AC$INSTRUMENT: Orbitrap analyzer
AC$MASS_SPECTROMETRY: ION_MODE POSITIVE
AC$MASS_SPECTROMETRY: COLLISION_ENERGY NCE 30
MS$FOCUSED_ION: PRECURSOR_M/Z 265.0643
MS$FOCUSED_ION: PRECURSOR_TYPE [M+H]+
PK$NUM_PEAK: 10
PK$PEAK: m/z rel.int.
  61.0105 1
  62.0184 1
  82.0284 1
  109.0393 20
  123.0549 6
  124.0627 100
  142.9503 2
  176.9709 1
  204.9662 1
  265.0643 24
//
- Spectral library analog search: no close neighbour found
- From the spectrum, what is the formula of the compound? C12H12N2O3S
- Neutral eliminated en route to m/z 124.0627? C6H5O2S
- Assigned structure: COc1ccc(NS(=O)(=O)c2ccccc2)cn1
